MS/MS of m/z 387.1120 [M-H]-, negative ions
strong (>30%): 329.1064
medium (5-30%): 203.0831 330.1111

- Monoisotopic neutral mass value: 388.1190
- Candidate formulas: C20H21ClN2O4 (+0.8 ppm), C15H22Cl2N6O2 (+3.0 ppm), C19H26Cl2O4 (-4.0 ppm), C12H18FN8O4P (+5.2 ppm); 157 CHNOPSFCl formulas within 10 ppm
- Formula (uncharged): C20H21ClN2O4
- Which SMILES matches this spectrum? c1ccc(C(=O)N2CCN(Cc3ccccc3Cl)CC2)cc1OCC(=O)O
- Instrument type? Bruker timsTOF Pro 2
- Energy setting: 40 eV
- CCS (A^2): 188.5
